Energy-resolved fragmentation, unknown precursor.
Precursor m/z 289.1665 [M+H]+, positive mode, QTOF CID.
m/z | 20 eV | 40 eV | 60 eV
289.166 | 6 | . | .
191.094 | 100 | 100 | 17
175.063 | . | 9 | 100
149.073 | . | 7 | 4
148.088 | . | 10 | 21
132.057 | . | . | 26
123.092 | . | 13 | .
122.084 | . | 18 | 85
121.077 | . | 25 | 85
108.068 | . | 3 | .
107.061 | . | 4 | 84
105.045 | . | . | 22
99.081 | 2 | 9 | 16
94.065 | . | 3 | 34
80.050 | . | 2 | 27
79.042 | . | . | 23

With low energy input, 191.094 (C9H11N4O+) is the prominent product ion; with high energy input, 175.063 (C8H7N4O+) is.
Formula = C15H20N4O2
Smiles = COC1(c2noc(-c3cncc(N(C)C)c3)n2)CCCC1
